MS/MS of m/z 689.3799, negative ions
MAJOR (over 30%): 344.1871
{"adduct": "[2M-H]-", "formula": "C20H27NO4", "precursor_ion": "C40H53N2O8-", "fragments": "344.1871 C20H26NO4-", "instrument": "Bruker timsTOF Pro 2", "collision_energy": "20 eV", "ccs": "263.1"}
